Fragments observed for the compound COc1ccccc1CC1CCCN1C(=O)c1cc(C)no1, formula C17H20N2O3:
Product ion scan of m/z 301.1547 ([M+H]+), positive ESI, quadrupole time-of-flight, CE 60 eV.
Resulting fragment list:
77.040:24[C6H5+] 82.030:162[C4H4NO+] 91.055:999[C7H7+] 93.070:22[C7H9+] 103.056:21[C8H7+] 105.071:21[C8H9+] 110.025:253[C5H4NO2+] 115.055:24[C9H7+] 117.071:36[C9H9+] 121.067:36[C8H9O+] 128.063:27[C10H8+] 131.050:41[C9H7O+] 145.066:25[C10H9O+] 159.081:44[C11H11O+]
Ion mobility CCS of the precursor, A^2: 162.7
